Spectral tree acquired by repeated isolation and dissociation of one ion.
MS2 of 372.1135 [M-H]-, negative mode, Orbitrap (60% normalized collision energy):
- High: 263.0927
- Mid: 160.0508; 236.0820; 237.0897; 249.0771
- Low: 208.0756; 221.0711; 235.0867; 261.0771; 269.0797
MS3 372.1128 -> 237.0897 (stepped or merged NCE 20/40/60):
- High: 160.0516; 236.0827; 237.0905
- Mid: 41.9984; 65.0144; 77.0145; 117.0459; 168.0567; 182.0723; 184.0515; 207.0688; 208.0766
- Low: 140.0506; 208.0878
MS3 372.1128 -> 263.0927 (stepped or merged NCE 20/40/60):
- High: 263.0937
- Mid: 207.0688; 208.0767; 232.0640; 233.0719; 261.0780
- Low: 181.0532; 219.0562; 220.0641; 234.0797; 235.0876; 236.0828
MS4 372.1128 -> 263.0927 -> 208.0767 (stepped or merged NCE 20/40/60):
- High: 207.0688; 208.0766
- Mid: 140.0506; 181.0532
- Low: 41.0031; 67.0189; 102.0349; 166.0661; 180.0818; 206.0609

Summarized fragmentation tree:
C17H18N5O3S- -(C2H7NO2S)-> C15H11N4O-
Molecular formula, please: C17H19N5O3S. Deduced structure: CN(C)S(=O)(=O)N1CCc2c(nc3cc(-c4ccccc4)[nH]n3c2=O)C1. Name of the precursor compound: N~6~,N~6~-DIMETHYL-9-OXO-2-PHENYL-5,7,8,9-TETRAHYDROPYRAZOLO[1,5-A]PYRIDO[3,4-D]PYRIMIDINE-6(1H)-SULFONAMIDE.
